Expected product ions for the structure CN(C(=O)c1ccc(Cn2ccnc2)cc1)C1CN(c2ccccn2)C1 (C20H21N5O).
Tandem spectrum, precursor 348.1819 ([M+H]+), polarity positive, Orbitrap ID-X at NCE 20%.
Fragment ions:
30-100%: [348.1814]
5-30%: [133.0754]
